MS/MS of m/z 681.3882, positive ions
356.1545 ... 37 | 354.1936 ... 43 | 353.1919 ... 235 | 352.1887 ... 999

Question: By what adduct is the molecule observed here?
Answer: [2M+Na]+
Question: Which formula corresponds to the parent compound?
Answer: C20H27NO3
Question: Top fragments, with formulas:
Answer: 352.1887 C20H27NNaO3+
Question: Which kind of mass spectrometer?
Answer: Bruker timsTOF Pro 2
Question: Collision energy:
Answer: 40 eV
Question: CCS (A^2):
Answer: 269.5
